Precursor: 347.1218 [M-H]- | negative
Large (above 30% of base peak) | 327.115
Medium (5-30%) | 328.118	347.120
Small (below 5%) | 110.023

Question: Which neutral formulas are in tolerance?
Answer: C19H22FO3P (0.0 ppm), C18H18F2N2O3 (+1.5 ppm), C12H21ClN6O4 (-6.3 ppm); 84 CHNOPSFCl formulas within 10 ppm
Question: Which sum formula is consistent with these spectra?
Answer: C18H18F2N2O3
Question: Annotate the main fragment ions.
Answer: 327.115 C18H16FN2O3-, 110.023 C5H4NO2-
Question: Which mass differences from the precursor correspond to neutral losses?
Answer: FH (hydrogen fluoride) to 327.115
Question: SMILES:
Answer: NC(=O)c1ccc(C(=O)NC2(c3ccc(F)cc3F)CCCCC2)o1
Question: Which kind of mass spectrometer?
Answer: Bruker timsTOF Pro 2
Question: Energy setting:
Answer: 20 eV
Question: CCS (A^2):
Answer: 181.4
